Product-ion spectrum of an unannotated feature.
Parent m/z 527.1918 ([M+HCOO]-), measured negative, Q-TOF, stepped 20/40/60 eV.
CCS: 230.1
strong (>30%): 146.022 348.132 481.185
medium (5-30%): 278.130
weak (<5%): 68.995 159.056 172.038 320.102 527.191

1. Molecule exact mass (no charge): 482.1930
2. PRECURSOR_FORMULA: C27H26F3N4O4-
3. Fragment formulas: 481.185 C26H24F3N4O2-; 278.130 C17H16N3O-; 146.022 C6H3F3N-
4. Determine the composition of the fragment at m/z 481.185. C26H24F3N4O2-
5. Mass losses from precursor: CH2O2 (formic acid from the adduct) to 481.185
6. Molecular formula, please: C26H25F3N4O2
7. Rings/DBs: 15
8. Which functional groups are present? amide, tertiary amine, benzene ring, pyridine, piperazine, trifluoromethyl
9. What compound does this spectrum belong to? N-benzyl-2-phenyl-2-{4-[2-(trifluoromethyl)pyridine-3-carbonyl]piperazin-1-yl}acetamide
10. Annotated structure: O=C(NCc1ccccc1)C(c1ccccc1)N1CCN(C(=O)c2cccnc2C(F)(F)F)CC1
